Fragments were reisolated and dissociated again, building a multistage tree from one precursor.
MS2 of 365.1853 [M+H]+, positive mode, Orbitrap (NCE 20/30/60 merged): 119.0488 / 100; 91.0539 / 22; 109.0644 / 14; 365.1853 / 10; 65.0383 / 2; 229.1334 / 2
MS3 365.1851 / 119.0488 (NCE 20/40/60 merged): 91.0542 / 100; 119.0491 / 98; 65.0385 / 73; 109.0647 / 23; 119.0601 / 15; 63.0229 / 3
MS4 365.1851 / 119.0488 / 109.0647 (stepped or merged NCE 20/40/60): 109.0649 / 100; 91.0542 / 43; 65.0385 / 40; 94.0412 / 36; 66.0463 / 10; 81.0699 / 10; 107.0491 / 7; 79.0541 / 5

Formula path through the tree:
C22H25N2O3+, minus C14H18N2O2 gives C8H7O+
MolecularFormula: C22H24N2O3. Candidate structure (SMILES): Cc1ccc(C(=O)N2CCC(NC(=O)C3Cc4ccccc4O3)CC2)cc1.
